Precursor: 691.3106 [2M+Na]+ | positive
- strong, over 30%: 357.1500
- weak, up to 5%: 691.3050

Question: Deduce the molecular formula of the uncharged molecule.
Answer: C17H20F2N4O
Question: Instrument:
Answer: Bruker timsTOF Pro 2
Question: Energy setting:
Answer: 20 eV
Question: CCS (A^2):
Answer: 259.6
